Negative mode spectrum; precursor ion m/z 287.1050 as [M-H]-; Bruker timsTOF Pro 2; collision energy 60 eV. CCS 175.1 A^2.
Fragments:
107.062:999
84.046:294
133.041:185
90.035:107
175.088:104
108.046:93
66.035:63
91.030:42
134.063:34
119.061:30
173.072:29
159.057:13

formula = C15H16N2O4
groups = carboxylic acid; amide; benzene ring
smiles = O=C(Nc1cccc(NC(=O)C2(C(=O)O)CC2)c1)C1CC1
name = 1-[(3-cyclopropaneamidophenyl)carbamoyl]cyclopropane-1-carboxylic acid
